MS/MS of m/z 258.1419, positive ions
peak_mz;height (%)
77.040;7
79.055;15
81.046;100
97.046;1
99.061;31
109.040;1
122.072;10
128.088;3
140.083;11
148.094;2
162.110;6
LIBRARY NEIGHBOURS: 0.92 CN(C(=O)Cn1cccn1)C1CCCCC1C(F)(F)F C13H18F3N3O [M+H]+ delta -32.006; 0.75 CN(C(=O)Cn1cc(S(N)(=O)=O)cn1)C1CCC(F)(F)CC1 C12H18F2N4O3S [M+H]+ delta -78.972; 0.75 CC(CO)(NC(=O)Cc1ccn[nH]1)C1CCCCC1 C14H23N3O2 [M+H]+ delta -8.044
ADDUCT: [M+H]+
CANDIDATE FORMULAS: C12H17F2N3O (+2.5 ppm), C11H22ClF2NO (-4.6 ppm), C12H20FN3S (-6.1 ppm), C15H16FN3 (+7.0 ppm); 9 CHNOPSFCl formulas within 10 ppm
FORMULA: C12H17F2N3O
FRAGMENTS: 162.110 C8H14F2N+, 140.083 C6H10N3O+, 99.061 C6H8F+
SMILES: CN(C(=O)Cn1cccn1)C1CCC(F)(F)CC1
INSTRUMENT: Bruker timsTOF Pro 2
COLLISION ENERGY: 40 eV
CCS: 158.4
